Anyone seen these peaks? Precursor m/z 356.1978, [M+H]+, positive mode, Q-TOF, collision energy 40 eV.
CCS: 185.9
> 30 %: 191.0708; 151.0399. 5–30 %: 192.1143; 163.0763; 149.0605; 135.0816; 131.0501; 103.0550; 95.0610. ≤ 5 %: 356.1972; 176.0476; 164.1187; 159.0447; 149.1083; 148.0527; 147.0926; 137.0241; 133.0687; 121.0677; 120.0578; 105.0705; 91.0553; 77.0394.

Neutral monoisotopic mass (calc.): 355.1896
Ion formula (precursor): C20H26N3O3+
Assigned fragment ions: 192.1143 C10H14N3O+; 191.0708 C11H11O3+; 163.0763 C10H11O2+; 151.0399 C8H7O3+; 149.0605 C9H9O2+; 135.0816 C9H11O+; 131.0501 C9H7O+; 103.0550 C8H7+
Assignment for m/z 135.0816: C9H11O+
Which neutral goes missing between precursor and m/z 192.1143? C10H12O2
Formula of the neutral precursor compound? C20H25N3O3
What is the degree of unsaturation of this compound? 10
Substructures: amide, methoxy, benzene ring, pyrrolidine, pyrazole
Output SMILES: COc1cc(OC2CC2)ccc1C(=O)N1CCC(Cc2cnn(C)c2)C1
